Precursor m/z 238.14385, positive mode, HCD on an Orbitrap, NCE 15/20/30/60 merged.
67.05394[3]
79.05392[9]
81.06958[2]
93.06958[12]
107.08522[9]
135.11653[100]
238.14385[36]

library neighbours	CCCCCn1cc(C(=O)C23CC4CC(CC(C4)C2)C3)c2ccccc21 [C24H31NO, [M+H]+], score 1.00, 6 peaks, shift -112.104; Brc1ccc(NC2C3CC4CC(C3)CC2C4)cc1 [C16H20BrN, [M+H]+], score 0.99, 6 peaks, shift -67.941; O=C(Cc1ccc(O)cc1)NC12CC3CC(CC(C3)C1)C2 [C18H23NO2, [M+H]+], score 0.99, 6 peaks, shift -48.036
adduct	[M+H]+
candidate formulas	C13H19NO3 (+0.3 ppm), C8H20ClN5O (+3.9 ppm), C7H20N5O2P (+4.7 ppm); 6 CHNOPSFCl formulas within 5 ppm
formula	C13H19NO3
rdbe	5
smiles	O=C(O)CNC(=O)C12CC3CC(CC(C3)C1)C2
